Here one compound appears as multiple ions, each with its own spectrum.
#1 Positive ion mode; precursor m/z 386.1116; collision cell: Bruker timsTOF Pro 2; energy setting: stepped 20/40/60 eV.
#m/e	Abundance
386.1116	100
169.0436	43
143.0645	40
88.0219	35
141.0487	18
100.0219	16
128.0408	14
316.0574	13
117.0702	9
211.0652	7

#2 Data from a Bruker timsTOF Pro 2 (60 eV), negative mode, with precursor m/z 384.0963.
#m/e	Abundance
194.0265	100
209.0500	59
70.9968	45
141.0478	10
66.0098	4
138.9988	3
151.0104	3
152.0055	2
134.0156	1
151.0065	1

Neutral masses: 385.1043 from 386.1116 as [M+H]+; 385.1036 from 384.0963 as [M-H]-.
What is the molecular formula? C18H19N5OS2
Fragment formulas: from the [M-H]- precursor, 141.0478 C6H9N2S-
Please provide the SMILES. s1c(NC(=O)c2sc(N(C)C)nc2C)nnc1C1(c2ccccc2)CC1
Substance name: 2-(dimethylamino)-4-methyl-N-[5-(1-phenylcyclopropyl)-1,3,4-thiadiazol-2-yl]-1,3-thiazole-5-carboxamide
